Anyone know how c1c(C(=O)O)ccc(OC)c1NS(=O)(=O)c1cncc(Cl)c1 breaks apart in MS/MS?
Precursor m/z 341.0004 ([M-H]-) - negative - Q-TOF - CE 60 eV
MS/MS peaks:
# tall
111.9953 [C5H3ClN-]
# medium
107.0375 151.0260 175.9583 [C5H3ClNO2S-] 181.0411 217.0170 261.0056
# short
92.0502 [C6H6N-] 153.0449 155.0367 180.0312 201.0226
